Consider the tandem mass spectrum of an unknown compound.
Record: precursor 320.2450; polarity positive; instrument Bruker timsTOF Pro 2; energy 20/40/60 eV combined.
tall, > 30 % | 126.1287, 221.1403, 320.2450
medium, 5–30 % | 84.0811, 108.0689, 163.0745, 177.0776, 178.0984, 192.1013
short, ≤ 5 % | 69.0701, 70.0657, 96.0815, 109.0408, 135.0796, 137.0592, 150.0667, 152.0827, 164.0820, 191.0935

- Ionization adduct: [M+H]+
- Fragment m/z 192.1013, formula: C9H12N4O+
- Molecular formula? C17H29N5O
- What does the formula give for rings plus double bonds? 6
- What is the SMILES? COc1cncc(N2CCN(CCN3CCC(C)CC3)CC2)n1
